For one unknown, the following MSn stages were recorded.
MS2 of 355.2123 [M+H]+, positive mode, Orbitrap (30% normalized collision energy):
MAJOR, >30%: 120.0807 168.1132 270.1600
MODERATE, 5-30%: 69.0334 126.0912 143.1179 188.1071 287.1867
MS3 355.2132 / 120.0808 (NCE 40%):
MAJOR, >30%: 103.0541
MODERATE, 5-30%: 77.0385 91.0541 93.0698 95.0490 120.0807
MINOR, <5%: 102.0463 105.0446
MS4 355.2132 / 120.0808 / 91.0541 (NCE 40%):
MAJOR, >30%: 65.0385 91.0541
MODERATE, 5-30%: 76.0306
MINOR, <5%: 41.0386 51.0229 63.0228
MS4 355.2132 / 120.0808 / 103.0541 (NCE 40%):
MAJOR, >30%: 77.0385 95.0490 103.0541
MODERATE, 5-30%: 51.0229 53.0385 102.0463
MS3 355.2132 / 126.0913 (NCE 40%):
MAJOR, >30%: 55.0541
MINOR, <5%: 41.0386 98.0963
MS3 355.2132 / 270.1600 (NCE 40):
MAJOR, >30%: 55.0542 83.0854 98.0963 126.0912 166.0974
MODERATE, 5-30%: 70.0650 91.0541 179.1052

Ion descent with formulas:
C20H27N4O2+, minus C12H17N3O2 gives C8H10N+, minus CH3N gives C7H7+
C20H27N4O2+, minus C12H17N3O2 gives C8H10N+, minus H3N gives C8H7+
C20H27N4O2+, minus C4H7NO gives C16H20N3O+
Which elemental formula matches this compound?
C20H26N4O2
Tentative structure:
O=C(NC(Cc1ccccc1)c1nnc(N2CCCCCC2)o1)C1CC1
